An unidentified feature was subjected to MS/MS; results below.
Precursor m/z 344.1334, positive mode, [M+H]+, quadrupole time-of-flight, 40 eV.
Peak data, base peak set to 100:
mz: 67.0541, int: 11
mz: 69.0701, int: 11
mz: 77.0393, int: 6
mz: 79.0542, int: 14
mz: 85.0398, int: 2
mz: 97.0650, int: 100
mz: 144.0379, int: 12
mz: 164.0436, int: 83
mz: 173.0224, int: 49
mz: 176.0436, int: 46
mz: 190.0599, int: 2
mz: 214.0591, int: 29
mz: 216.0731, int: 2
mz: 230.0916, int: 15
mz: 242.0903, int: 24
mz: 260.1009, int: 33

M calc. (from [M+H]+): 344.1334 - 1.0073 = 343.1261 Da
Taking C14H16F3N5O2 from the 60 candidates at 10 ppm (+1.5 ppm error, RDBE 8).
Annotated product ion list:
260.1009 C11H13F3N3O+, loss of C3H4N2O
242.0903 C11H11F3N3+, loss of C3H6N2O2
214.0591 C9H7F3N3+, loss of C5H10N2O2
176.0436 C6H5F3N3+, loss of C8H12N2O2
164.0436 C5H5F3N3+, loss of C9H12N2O2
97.0650 C6H9O+, loss of C8H8F3N5O
79.0542 C6H7+, loss of C8H10F3N5O2
Compound: N-[(3-methyl-1,2,4-oxadiazol-5-yl)(oxan-4-yl)methyl]-4-(trifluoromethyl)pyrimidin-2-amine. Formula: C14H16F3N5O2. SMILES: Cc1noc(C(Nc2nccc(C(F)(F)F)n2)C2CCOCC2)n1.
Can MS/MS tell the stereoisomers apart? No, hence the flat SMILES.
